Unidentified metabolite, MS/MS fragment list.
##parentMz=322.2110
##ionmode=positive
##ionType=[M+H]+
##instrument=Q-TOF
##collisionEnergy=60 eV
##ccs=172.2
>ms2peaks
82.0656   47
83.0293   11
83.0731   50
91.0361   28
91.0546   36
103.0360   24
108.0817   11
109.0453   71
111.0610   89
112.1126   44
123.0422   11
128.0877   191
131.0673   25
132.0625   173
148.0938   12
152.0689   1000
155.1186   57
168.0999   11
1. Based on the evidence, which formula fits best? C15H26F3N3O
2. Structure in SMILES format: CN(C)C1CCC(NC(=O)N2CCC(C(F)(F)F)C2(C)C)C1
